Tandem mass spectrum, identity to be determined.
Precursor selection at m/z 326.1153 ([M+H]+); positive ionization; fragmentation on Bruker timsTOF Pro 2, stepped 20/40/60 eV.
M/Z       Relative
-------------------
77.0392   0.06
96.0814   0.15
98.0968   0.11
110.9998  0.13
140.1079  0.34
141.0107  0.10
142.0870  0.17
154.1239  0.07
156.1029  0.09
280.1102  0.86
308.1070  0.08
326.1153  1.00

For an [M+H]+ ion, the uncharged species has mass 326.1153 - 1.0073 = 325.1080 Da.
Taking C16H20ClNO4 from the 56 candidates at 10 ppm (-0.2 ppm error, RDBE 7).
Annotated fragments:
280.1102 C15H19ClNO2+, loss of formic acid (or H2O + CO) (CH2O2)
142.0870 C7H12NO2+, loss of C9H9ClO2
141.0107 C7H6ClO+, loss of C9H15NO3
140.1079 C8H14NO+, loss of C8H7ClO3
110.9998 C6H4Cl+, loss of C10H17NO4
98.0968 C6H12N+, loss of C10H9ClO4
96.0814 C6H10N+, loss of C10H11ClO4
Annotation: O=C(O)CC1CCCN(C(=O)COc2ccc(Cl)cc2)CC1, C16H20ClNO4
